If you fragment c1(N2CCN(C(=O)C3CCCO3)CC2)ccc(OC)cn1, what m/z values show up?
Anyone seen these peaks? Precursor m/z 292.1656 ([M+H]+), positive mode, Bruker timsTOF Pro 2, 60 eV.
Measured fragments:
71.050   9 / 80.050   7 / 81.058   3 / 93.021   5 / 93.045   4 / 106.053   6 / 107.061   9 / 108.045   28 / 108.069   61 / 110.048   4 / 119.061   5 / 125.072   3 / 133.077   3 / 134.048   3 / 134.084   11 / 135.055   3 / 136.064   100 / 149.072   9 / 151.087   68 / 162.079   9
CCS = 162.6
